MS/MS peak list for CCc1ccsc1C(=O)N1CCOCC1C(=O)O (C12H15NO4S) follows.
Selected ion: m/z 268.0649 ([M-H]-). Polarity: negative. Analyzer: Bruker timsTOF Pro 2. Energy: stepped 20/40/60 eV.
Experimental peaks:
| 82.996 | 8 | [C4H3S-]
| 96.004 | 3 | [C5H4S-]
| 111.027 | 100 | [C6H7S-]
| 155.017 | 74 |
| 268.065 | 8 | [C12H14NO4S-]
